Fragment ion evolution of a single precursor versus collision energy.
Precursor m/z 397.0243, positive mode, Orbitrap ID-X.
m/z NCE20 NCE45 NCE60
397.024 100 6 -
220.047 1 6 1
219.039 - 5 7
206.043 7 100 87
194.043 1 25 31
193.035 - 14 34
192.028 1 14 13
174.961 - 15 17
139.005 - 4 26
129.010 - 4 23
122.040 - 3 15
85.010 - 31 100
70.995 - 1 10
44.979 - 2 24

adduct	[M+H]+
fragments	206.043 C11H9FNS+; 194.043 C10H9FNS+; 192.028 C10H7FNS+; 174.961 C6H4ClO2S+
formula	C17H14ClFN2O2S2
smiles	O=S(=O)(NCCc1csc(-c2ccc(F)cc2)n1)c1cccc(Cl)c1
